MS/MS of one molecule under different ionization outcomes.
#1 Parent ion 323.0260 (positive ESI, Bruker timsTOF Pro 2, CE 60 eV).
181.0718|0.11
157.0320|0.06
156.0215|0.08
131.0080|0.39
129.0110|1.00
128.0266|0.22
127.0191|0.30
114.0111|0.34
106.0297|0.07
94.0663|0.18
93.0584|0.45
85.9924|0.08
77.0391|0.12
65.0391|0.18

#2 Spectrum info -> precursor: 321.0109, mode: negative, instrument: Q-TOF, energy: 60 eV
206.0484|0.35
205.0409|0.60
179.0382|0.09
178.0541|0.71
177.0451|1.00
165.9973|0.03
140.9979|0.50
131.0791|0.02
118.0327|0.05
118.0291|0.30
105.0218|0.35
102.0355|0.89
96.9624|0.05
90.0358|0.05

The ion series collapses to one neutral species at 322.0187 from 323.0260 as [M+H]+, 322.0182 from 321.0109 as [M-H]-.
Elemental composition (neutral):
C14H11ClN2O3S
Exercise: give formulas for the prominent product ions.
from the [M+H]+ precursor, 128.0266 C6H7ClN+; 114.0111 C5H5ClN+; 94.0663 C6H8N+; 93.0584 C6H7N+; 77.0391 C6H5+
SMILES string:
COc1ccc(Cl)c(NS(=O)(=O)c2ccccc2C#N)c1
Compound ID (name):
N-(2-chloro-5-methoxyphenyl)-2-cyanobenzene-1-sulfonamide
